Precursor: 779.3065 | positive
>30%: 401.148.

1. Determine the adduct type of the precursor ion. [2M+Na]+
2. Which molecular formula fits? C22H22N2O4
3. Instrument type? Bruker timsTOF Pro 2
4. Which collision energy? 40 eV
5. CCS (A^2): 262.7
